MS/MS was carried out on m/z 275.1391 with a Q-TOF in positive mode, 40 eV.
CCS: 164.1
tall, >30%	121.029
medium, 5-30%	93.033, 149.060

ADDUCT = [M+H]+
FORMULA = C15H18N2O3
SMILES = Cc1cc(CN(C)C(=O)c2ccc(OCC)cc2)no1
